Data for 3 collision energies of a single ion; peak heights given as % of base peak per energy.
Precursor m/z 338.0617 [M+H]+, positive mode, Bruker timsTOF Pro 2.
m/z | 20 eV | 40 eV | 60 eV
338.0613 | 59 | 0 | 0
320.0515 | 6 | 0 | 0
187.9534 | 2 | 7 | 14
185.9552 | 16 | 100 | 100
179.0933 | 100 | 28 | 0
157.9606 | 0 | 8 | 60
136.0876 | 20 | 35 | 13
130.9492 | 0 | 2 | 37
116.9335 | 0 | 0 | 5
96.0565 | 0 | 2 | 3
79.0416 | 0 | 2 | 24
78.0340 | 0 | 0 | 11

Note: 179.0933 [C8H11N4O+] is the top peak at low CE, replaced by 185.9552 [C6H5BrNO+] once the energy is high.
{"fragments": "185.9552 C6H5BrNO+; 179.0933 C8H11N4O+; 157.9606 C5H5BrN+; 136.0876 C7H10N3+; 79.0416 C5H5N+; 78.0340 C5H4N+", "formula": "C13H16BrN5O", "smiles": "Cn1cc(Br)cc1C(=O)NCCc1nncn1C1CC1", "name": "4-bromo-N-[2-(4-cyclopropyl-4H-1,2,4-triazol-3-yl)ethyl]-1-methyl-1H-pyrrole-2-carboxamide"}
